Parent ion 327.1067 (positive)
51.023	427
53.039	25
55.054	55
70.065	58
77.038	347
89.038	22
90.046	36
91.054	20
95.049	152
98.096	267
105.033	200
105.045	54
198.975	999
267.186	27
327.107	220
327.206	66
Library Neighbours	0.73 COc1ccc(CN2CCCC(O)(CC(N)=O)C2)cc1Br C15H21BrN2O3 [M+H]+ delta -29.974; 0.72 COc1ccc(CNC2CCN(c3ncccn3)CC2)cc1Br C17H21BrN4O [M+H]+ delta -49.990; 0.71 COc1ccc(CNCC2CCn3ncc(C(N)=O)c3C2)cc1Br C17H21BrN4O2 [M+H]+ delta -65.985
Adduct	[M+H]+
Formula	C15H23BrN2O
Fragments	198.975 C8H8BrO+; 105.033 C7H5O+; 98.096 C6H12N+; 77.038 C6H5+; 51.023 C4H3+
Diagnostic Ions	91.054 = benzyl/tropylium; 77.038 = phenyl
Name	N-(3-bromo-4-methoxybenzyl)-N,1-dimethyl-4-piperidinamine
Smiles	C1CC(N(C)Cc2ccc(OC)c(Br)c2)CCN1C
Instrument	Orbitrap ID-X, MSn scans merged into one pseudo-MS2
Collision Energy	NCE 20/30/40/60 merged
